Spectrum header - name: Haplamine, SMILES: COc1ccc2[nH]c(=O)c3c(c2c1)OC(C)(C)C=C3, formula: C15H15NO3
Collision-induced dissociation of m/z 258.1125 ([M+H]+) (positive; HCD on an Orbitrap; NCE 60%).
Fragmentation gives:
BIG PEAKS, 30-100%:
197.0834 [C13H11NO+] / 122.0598 / 216.0657 [C12H10NO3+] / 228.0657 [C13H10NO3+] / 81.0696 / 200.0705 [C12H10NO2+] / 173.0472 [C10H7NO2+] / 204.0656 / 79.0539 / 55.0177 [C3H3O+] / 160.0756 / 242.0814 [C14H12NO3+]
